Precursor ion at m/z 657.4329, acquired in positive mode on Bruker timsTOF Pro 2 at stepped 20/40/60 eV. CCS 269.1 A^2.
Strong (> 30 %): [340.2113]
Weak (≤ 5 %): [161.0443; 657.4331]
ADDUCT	[2M+Na]+
FORMULA	C17H27N5O
SMILES	Cc1c(NC(=O)NC(C)C23CC4CC(CC(C4)C2)C3)nnn1C
